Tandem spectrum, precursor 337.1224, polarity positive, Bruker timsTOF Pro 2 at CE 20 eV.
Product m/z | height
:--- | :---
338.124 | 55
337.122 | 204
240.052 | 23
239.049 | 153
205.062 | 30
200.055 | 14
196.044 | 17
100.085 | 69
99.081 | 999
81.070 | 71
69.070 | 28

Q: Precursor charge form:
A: [M+H]+
Q: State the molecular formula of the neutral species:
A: C16H20N2O4S
Q: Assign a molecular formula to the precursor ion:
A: C16H21N2O4S+
Q: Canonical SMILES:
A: COc1cc(OC)cc(-c2nnc(SCC3CCOCC3)o2)c1
